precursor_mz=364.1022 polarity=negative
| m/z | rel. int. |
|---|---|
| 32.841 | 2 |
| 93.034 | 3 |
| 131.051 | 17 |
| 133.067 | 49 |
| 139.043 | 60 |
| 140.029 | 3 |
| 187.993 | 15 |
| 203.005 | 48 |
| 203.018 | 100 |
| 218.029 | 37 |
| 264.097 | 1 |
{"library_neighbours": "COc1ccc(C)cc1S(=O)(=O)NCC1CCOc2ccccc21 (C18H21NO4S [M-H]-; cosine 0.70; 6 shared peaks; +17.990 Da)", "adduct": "[M-H]-", "formula": "C18H20FNO4S", "fragments": "203.018 C8H8FO3S-, 203.005 C7H6FNO3S-, 131.051 C9H7O-, 93.034 C6H5O-", "smiles": "O=S(=O)(NCC1CCOc2ccccc21)c1ccc(OC)c(F)c1C", "name": "N-[(3,4-dihydro-2H-1-benzopyran-4-yl)methyl]-3-fluoro-4-methoxy-2-methylbenzene-1-sulfonamide", "instrument": "Bruker timsTOF Pro 2", "collision_energy": "40 eV", "ccs": "194.2"}
